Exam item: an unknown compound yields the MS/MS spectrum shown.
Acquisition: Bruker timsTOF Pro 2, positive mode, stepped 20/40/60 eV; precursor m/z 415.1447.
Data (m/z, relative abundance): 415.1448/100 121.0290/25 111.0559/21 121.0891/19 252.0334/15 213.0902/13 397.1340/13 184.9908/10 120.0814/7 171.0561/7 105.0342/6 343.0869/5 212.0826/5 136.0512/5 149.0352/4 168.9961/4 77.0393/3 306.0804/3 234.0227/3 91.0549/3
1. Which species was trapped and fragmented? [M+H]+
2. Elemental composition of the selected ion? C20H23N4O4S+
3. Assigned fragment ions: 397.1340 C20H21N4O3S+, 343.0869 C16H15N4O3S+, 121.0891 C8H11N+, 120.0814 C8H10N+, 105.0342 C7H5O+
4. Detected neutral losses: H2O (water) to 397.1340
5. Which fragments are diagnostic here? 105.0342 = benzoyl; 77.0393 = phenyl
6. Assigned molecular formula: C20H22N4O4S
7. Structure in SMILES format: C1C2CC3C1CN(S(=O)(=O)c1cccc(C(=O)Nc4ccnc(C)n4)c1)C3C2O
8. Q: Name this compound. 3-({2-hydroxy-4-azatricyclo[4.2.1.0,3,7]nonan-4-yl}sulfonyl)-N-(2-methylpyrimidin-4-yl)benzamide
